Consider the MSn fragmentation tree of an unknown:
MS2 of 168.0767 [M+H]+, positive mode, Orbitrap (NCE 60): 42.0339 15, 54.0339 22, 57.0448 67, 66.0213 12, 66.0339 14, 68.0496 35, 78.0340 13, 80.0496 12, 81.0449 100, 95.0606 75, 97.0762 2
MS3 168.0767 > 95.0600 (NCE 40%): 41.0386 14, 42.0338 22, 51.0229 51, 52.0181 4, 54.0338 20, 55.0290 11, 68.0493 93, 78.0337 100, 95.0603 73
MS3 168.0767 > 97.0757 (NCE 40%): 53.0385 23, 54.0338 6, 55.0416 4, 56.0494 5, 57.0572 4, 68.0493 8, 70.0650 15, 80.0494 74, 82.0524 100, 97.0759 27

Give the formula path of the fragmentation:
C7H10N3O2+ -(C2H3NO2)-> C5H7N2+
FORMULA: C7H9N3O2
SMILES: CNc1nc(C)cc(C(=O)O)n1
NAME: 6-Methyl-2-(methylamino)pyrimidine-4-carboxylic acid
